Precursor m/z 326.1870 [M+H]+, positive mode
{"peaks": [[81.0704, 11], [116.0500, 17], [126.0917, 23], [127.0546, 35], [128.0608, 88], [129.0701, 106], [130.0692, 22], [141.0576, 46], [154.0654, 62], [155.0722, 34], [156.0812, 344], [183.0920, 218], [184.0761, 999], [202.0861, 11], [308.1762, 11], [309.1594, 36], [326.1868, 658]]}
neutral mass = 325.1790
candidate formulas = C11H25ClFN7O (+1.3 ppm), C16H24FN3O3 (-1.4 ppm), C19H23N3O2 (+2.1 ppm); 27 CHNOPSFCl formulas within 10 ppm
formula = C19H23N3O2
fragments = 184.0761 C12H10NO+; 183.0920 C12H11N2+; 156.0812 C11H10N+; 154.0654 C11H8N+; 141.0576 C10H7N+
smiles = Cc1cc(C(=O)NC2CCC(C(N)=O)CC2)c2nccc(C)c2c1
instrument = Bruker timsTOF Pro 2
collision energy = stepped 20/40/60 eV
ccs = 179.6
